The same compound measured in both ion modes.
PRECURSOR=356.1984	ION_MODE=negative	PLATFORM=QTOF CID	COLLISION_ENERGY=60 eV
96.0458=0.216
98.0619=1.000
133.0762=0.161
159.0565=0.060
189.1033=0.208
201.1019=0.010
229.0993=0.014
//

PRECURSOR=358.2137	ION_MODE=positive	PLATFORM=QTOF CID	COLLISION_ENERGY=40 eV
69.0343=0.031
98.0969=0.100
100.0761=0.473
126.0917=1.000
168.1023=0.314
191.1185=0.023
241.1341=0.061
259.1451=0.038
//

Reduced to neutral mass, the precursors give 357.2057 from 356.1984 as [M-H]-, 357.2064 from 358.2137 as [M+H]+.
{"formula": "C20H27N3O3", "fragments": "from the [M-H]- precursor, 189.1033 C11H13N2O-; 159.0565 C9H7N2O-; 133.0762 C8H9N2-; 98.0619 C5H8NO-; 96.0458 C5H6NO-", "smiles": "CC(CC(=O)Nc1cccc(N2CCCCC2=O)c1)N1CCCCC1=O"}
